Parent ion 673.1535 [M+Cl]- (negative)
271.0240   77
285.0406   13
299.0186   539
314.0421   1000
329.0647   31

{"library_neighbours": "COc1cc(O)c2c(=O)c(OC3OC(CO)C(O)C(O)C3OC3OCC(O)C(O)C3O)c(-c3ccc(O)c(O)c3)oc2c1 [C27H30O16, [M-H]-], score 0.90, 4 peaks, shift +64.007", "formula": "C29H34O16", "precursor_ion": "C29H34ClO16-", "fragments": "314.0421 C16H10O7-; 299.0186 C15H7O7-; 271.0240 C14H7O6-", "class": "Phenylpropanoids and polyketides > Flavonoids", "np_class": "Shikimates and Phenylpropanoids / Flavonoids", "smiles": "C1(O)C(C)OC(OCC2OC(Oc3c(-c4ccc(OC)c(O)c4)oc4cc(OC)cc(O)c4c3=O)C(O)C(O)C2O)C(O)C1O", "name": "Ombuoside", "instrument": "Orbitrap ID-X", "collision_energy": "NCE 60%"}
